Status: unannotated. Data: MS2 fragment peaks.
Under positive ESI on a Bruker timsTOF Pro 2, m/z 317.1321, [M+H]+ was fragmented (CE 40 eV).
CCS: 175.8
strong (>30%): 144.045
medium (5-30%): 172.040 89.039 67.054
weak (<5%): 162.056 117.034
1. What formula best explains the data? C17H20N2O2S
2. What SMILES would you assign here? CCSC1CCCC1NC(=O)c1cc2ccccc2c(=O)[nH]1
